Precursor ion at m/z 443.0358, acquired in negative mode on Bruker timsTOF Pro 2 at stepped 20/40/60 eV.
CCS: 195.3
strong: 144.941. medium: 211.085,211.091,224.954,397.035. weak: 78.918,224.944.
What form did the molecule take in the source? [M+HCOO]-
MolecularFormula: C18H15BrN4O2
Major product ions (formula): 397.035 C18H14BrN4O2-, 211.091 C13H11N2O-, 144.941 C3H2BrN2-
How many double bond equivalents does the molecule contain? 13
Present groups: amide; benzene ring; pyrazole; aryl bromide
Identified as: 1'-{5-[(4-bromo-1H-pyrazol-1-yl)methyl]-1,2-oxazole-3-carbonyl}-1',2'-dihydrospiro[cyclopropane-1,3'-indole]
Report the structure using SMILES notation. O=C(c1cc(Cn2cc(Br)cn2)on1)N1CC2(CC2)c2ccccc21
